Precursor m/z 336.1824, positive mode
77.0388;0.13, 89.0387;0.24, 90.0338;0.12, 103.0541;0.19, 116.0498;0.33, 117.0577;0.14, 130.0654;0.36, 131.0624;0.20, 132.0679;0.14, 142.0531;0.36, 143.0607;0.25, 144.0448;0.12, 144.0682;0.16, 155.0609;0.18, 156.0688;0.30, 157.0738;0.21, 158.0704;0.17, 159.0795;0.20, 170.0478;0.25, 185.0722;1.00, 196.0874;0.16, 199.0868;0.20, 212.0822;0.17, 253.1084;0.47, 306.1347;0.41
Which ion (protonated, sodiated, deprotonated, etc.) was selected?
[M+H]+
Anyone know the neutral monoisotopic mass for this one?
335.1746
Proposed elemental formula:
C19H21N5O
Annotate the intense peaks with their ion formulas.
306.1347 C17H16N5O+; 185.0722 C11H9N2O+; 156.0688 C10H8N2+; 142.0531 C9H6N2+; 116.0498 C8H6N+
Neutral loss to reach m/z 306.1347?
C2H6
Functional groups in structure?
aniline nitrogen, benzene ring, pyrimidine
Structural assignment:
CCC(C)c1nccc(Nc2ccc(Oc3ccc(C)nn3)cc2)n1
Instrument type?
Bruker timsTOF Pro 2
Collision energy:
60 eV
CCS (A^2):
194.6
